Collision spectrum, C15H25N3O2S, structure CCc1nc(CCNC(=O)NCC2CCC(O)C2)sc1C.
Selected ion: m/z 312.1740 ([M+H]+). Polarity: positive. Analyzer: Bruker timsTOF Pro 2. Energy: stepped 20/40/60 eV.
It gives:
ABUNDANT (30-100%)	154.0694 [C8H12NS+]	197.0756 [C9H13N2OS+]
LESS ABUNDANT (5-30%)	139.0460 [C7H9NS+]	141.0617 [C7H11NS+]	142.0692 [C7H12NS+]	171.0960 [C8H15N2S+]	312.1751 [C15H26N3O2S+]
LOW ABUNDANCE (0-5%)	116.1080 [C6H14NO+]	126.0381 [C6H8NS+]
